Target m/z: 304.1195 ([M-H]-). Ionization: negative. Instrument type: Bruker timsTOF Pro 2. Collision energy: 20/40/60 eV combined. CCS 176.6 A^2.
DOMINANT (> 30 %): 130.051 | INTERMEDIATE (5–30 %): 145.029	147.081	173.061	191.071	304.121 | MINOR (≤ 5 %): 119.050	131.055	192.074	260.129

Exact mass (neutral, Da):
305.1263
Proposed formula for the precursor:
C16H18NO5-
Interpreted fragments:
191.071 C11H11O3-; 173.061 C11H9O2-; 147.081 C10H11O-; 145.029 C9H5O2-; 130.051 C5H8NO3-
Ion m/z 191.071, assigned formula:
C11H11O3-
Which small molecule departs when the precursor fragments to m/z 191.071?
C5H7NO2
Neutral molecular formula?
C16H19NO5
From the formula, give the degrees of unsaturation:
8
Contained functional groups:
carboxylic acid; amide; benzene ring; morpholine
Suggested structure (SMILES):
O1CCCc2cc(CC(=O)N3CCOCC3C(=O)O)ccc21
